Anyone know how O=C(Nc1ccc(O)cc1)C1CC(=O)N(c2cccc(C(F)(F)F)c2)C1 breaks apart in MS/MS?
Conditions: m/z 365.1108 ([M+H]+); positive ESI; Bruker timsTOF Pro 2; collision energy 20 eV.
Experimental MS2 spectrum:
[[110.060, 8][C6H8NO+] [174.053, 78][C8H7F3N+] [192.066, 100][C10H10NO3+] [228.062, 2] [365.111, 56][C18H16F3N2O3+]]
